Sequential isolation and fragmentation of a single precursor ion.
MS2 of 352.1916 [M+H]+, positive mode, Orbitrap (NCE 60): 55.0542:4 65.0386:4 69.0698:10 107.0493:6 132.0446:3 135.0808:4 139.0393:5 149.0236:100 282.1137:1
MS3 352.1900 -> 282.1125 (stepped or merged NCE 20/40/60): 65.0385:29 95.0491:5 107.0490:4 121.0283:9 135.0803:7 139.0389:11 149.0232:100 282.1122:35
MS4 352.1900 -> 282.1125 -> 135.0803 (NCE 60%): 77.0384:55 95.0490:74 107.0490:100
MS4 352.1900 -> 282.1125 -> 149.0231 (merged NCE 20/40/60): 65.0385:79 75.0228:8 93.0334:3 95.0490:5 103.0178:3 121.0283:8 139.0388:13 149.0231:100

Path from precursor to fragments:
C22H26NO3+ -(C5H10)-> C17H16NO3+ -(C9H11N)-> C8H5O3+
Question: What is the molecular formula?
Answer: C22H25NO3
Question: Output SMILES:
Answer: CC1(C)CCC(C)(C)c2cc(NC(=O)c3ccc(C(=O)O)cc3)ccc21
Question: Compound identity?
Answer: Tamibarotene
